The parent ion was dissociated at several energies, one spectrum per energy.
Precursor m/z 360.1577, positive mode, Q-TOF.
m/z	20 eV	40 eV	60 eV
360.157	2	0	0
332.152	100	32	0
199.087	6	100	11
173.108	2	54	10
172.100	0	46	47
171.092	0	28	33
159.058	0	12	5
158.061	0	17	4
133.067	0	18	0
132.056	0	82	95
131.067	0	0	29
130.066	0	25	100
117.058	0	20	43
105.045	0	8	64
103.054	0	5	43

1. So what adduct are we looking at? [M+H]+
2. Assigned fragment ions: 199.087 C12H11N2O+; 173.108 C11H13N2+; 172.100 C11H12N2+; 171.092 C11H11N2+
3. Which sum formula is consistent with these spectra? C19H17N7O
4. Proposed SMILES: c1(C)cc(C)n(-c2ccc(C(=O)Nc3ccc(-n4cnnn4)cc3)cc2)n1
